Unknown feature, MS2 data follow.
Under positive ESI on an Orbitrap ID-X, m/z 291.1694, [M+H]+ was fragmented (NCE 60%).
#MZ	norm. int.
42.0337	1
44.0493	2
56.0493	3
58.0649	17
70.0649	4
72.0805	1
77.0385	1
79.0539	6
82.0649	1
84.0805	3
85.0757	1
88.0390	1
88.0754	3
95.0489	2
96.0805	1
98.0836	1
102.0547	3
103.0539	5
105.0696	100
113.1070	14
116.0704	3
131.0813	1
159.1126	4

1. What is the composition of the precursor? C16H23N2O3+
2. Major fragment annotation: 159.1126 C7H15N2O2+, 116.0704 C5H10NO2+, 113.1070 C6H13N2+, 105.0696 C8H9+, 103.0539 C8H7+, 79.0539 C6H7+, 70.0649 C4H8N+, 58.0649 C3H8N+
3. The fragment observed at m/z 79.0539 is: C6H7+
4. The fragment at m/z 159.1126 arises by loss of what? C9H8O
5. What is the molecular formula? C16H22N2O3
6. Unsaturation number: 7
7. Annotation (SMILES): CC(C(=O)N1CCCN(CC(=O)O)CC1)c1ccccc1
8. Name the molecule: 2-[4-(2-phenylpropanoyl)-1,4-diazepan-1-yl]acetic acid
